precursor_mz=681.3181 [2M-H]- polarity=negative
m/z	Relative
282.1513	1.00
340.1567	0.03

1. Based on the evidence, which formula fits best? C20H23NO4
2. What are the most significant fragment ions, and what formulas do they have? 340.1567 C20H22NO4-; 282.1513 C18H20NO2-
3. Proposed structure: C(=O)(O)COc1c(C)cc(C(=O)Nc2ccccc2C(C)C)cc1C
4. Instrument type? Bruker timsTOF Pro 2
5. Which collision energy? 40 eV
6. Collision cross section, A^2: 251.1
